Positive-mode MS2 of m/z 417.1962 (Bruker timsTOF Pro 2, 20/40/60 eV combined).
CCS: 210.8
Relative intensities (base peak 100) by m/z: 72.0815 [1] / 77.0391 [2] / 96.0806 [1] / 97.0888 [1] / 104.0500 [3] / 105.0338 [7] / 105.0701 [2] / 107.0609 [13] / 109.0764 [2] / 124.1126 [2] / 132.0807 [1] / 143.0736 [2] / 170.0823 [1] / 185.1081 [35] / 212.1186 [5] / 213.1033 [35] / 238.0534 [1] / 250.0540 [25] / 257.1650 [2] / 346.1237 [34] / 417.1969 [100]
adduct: [M+H]+
neutral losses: C4H9N (pyrrolidine) to 346.1237
formula: C21H28N4O3S
smiles: Cc1cc(C)n(Cc2ccc(C(=O)NC3CS(=O)(=O)CC3N3CCCC3)cc2)n1
